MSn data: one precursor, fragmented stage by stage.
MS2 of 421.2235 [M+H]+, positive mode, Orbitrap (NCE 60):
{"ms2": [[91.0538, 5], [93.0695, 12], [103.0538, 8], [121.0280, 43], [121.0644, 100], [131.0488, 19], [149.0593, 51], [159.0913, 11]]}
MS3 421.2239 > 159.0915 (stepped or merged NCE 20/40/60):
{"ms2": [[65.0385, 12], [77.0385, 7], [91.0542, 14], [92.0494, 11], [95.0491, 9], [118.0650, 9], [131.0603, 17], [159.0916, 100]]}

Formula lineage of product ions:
C24H29N4O3+ -(C14H18N2O3)-> C10H11N2+
{"formula": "C24H28N4O3", "smiles": "CCOc1ccccc1C(=O)N1CCCC1C(=O)NCc1nc2ccccc2n1CC"}
